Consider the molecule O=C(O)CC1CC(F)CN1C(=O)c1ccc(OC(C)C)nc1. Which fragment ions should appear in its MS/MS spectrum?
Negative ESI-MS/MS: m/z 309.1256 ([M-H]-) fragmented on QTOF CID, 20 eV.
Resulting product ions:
- [203.0824, 5]
- [245.1300, 100]
- [289.1179, 6]
- [309.1253, 2]
Ion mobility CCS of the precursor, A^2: 201.1
